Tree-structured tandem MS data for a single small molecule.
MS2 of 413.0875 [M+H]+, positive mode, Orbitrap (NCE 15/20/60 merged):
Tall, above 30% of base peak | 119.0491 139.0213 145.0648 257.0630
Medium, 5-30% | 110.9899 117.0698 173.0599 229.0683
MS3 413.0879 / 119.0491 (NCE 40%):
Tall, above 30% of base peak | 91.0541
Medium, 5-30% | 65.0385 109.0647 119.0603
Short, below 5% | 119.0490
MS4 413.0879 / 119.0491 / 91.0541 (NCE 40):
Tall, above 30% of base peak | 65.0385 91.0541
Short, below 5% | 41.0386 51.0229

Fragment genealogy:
C22H21O4S2+, minus C14H14O3S2 gives C8H7O+, minus CO gives C7H7+
Q: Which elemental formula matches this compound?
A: C22H20O4S2
Q: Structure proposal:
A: Cc1ccc(C(=O)C(CC(=O)c2ccsc2)S(=O)(=O)c2ccc(C)cc2)cc1
Q: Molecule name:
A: 1-(4-methylphenyl)-2-[(4-methylphenyl)sulfonyl]-4-(3-thienyl)-1,4-butanedione
